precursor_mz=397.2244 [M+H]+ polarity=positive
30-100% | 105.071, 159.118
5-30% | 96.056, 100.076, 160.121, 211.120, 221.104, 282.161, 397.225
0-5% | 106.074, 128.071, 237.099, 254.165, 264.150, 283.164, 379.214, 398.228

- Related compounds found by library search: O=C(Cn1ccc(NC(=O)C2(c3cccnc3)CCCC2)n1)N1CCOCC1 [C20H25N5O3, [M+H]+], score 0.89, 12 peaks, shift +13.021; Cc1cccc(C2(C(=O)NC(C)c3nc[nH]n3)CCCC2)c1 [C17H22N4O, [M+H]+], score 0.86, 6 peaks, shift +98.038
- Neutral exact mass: 396.2161
- Composition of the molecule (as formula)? C22H28N4O3
- Which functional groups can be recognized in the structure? amide; benzene ring; morpholine; pyrazole
- Structural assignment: Cc1cccc(C2(C(=O)Nc3ccn(CC(=O)N4CCOCC4)n3)CCCC2)c1
- Chemical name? 1-(3-methylphenyl)-N-{1-[2-(morpholin-4-yl)-2-oxoethyl]-1H-pyrazol-3-yl}cyclopentane-1-carboxamide
- Which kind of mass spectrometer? Bruker timsTOF Pro 2
- Collision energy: 40 eV
- Collision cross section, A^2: 207.5
